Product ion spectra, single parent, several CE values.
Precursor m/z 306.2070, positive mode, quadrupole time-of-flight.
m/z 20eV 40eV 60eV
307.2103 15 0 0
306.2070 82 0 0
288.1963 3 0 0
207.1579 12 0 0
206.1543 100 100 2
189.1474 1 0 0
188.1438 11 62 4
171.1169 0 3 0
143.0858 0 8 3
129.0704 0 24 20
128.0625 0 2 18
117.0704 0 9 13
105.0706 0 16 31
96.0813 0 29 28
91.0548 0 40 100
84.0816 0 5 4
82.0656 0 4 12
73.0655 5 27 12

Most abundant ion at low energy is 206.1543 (C13H20NO+); at high energy it is 91.0548 (C7H7+).
{"adduct": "[M+H]+", "fragments": "206.1543 C13H20NO+; 188.1438 C13H18N+; 129.0704 C10H9+; 128.0625 C10H8+; 117.0704 C9H9+; 105.0706 C8H9+; 96.0813 C6H10N+; 91.0548 C7H7+", "formula": "C18H27NO3", "smiles": "CC(C)(CO)C(=O)N1CCCC(CO)(Cc2ccccc2)C1"}
